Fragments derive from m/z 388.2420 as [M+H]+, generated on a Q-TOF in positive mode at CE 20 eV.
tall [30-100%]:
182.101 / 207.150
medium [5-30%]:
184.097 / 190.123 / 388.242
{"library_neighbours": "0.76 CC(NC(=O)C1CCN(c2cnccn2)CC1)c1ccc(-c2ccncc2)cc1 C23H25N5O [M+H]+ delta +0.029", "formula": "C22H33N3OS", "smiles": "Cc1nc(C(C)(C)C)sc1C(C)NCc1ccccc1CN1CCC(O)C1"}
